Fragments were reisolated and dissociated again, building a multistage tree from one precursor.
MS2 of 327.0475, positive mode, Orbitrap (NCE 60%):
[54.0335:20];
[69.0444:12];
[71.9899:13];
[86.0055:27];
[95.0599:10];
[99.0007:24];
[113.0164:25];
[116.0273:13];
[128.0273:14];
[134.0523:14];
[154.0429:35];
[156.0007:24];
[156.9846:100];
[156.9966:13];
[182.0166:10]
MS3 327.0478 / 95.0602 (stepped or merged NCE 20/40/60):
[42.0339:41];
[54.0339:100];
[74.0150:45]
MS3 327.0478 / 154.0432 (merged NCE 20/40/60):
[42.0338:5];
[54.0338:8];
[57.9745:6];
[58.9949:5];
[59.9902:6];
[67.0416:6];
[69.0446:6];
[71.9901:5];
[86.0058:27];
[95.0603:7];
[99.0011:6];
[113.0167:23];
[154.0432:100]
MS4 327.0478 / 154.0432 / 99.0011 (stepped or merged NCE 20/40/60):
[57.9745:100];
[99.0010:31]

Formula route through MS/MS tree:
C13H13ClFN4OS+, minus C7H5ClFNO gives C6H8N3S+, minus C3H5N gives C3H3N2S+
Which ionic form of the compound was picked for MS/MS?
[M+H]+
Proposed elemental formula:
C13H12ClFN4OS
Write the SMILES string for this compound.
Cc1nnc(N2CC(NC(=O)c3cc(F)cc(Cl)c3)C2)s1
